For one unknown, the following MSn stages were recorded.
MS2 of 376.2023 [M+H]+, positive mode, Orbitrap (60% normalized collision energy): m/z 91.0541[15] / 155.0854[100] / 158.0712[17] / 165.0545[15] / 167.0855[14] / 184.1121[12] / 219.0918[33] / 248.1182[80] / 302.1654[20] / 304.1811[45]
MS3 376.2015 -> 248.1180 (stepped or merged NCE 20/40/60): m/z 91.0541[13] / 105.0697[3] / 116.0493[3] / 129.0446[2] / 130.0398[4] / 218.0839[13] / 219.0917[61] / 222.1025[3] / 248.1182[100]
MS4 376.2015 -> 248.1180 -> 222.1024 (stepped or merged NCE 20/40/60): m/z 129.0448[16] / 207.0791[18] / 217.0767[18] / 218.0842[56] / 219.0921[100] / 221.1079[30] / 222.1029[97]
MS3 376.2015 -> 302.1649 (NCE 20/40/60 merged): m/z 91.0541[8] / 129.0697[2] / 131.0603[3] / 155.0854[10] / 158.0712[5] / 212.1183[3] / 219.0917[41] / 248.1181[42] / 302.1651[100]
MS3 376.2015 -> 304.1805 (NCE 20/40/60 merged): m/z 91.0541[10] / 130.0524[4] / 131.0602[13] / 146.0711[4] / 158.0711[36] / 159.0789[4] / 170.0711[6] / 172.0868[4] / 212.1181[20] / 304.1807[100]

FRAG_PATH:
C23H26N3O2+ -(C7H12O2)-> C16H14N3+ -(C2H2)-> C14H12N3+
C23H26N3O2+ -(C3H6O2)-> C20H20N3+
C23H26N3O2+ -(C3H4O2)-> C20H22N3+
FORMULA	C23H25N3O2
SMILES	CCOC(=O)c1nc(N2CCC(Cc3ccccc3)CC2)c2ccccc2n1
